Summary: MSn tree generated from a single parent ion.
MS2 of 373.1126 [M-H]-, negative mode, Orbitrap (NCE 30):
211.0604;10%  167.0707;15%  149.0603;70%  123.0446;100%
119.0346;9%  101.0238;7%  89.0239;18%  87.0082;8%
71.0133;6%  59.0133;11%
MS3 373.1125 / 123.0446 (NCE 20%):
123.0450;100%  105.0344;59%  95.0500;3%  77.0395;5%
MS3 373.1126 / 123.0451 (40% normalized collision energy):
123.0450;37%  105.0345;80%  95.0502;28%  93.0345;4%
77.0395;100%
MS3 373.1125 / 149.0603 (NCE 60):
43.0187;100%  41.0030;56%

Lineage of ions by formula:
C16H21O10-, minus C9H14O8 gives C7H7O2-
C16H21O10-, minus C9H14O8 gives C7H7O2-
C16H21O10-, minus C7H12O8 gives C9H9O2-
FORMULA	C16H22O10
SMILES	O=C(O)C1=COC(OC2OC(CO)C(O)C(O)C2O)C2C(CO)=CCC12
NAME	Geniposidic acid
